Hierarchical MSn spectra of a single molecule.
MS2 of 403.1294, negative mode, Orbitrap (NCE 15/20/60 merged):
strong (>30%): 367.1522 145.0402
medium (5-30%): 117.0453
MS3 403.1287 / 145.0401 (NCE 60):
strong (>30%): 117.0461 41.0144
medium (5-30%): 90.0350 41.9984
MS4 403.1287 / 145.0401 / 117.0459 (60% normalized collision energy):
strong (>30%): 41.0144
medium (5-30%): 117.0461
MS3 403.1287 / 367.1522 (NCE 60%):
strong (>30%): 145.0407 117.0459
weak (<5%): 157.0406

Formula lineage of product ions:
C18H20ClN6O3-, minus C10H15ClN4O2 gives C8H5N2O-, minus CO gives C7H5N2-
C18H20ClN6O3-, minus ClH gives C18H19N6O3-
What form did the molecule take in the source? [M+Cl]-
Chemical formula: C18H20N6O3
Structure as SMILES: O=C(C(O)C(O)c1nc2ccccc2[nH]1)N1CCN(c2ncccn2)CC1
